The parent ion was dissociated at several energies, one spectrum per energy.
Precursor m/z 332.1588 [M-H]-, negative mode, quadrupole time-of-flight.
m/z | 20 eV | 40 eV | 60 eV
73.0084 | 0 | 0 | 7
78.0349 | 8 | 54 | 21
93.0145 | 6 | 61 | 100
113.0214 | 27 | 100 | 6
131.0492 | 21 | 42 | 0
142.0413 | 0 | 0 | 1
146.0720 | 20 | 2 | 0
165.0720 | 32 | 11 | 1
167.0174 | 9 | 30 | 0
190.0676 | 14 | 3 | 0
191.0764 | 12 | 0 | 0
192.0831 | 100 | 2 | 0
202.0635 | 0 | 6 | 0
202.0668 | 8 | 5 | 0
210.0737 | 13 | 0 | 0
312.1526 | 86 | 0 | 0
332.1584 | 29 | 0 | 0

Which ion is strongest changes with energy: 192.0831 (C11H11FNO-) at the low end, 93.0145 (C6H2F-) at the high end.
{"formula": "C18H21F2N3O", "smiles": "Fc1cc(F)ccc1C(NC(=O)N(C)Cc1ccncc1)C(C)C"}
